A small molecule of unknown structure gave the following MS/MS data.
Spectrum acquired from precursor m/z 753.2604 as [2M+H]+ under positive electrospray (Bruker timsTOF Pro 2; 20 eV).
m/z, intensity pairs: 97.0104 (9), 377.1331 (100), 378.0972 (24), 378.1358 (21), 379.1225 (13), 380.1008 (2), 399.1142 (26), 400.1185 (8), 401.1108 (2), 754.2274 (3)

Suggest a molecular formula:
C19H21FN2O3S
What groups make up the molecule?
amide, lactam, methoxy, benzene ring, thiophene, aryl fluoride
Any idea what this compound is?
1-(2-fluorophenyl)-N-(2-methoxyethyl)-5-oxo-N-[(thiophen-2-yl)methyl]pyrrolidine-3-carboxamide
Output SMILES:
COCCN(Cc1cccs1)C(=O)C1CC(=O)N(c2ccccc2F)C1
